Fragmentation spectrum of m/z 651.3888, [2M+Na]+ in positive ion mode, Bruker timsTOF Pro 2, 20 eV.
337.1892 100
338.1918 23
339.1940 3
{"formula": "C19H26N2O2"}
